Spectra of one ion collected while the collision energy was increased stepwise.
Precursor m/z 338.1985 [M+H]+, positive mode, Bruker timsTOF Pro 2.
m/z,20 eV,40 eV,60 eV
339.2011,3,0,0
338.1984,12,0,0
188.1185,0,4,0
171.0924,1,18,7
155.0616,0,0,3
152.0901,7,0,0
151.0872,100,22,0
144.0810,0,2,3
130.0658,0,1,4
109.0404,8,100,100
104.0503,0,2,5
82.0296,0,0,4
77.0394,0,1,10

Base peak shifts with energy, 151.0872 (C8H11N2O+) first, then 109.0404 (C5H5N2O+) at the top of the ramp.
FORMULA: C19H23N5O
SMILES: c1(C(=O)NCCc2cnn(-c3ccccc3)c2)cnn(C(C)C)c1C
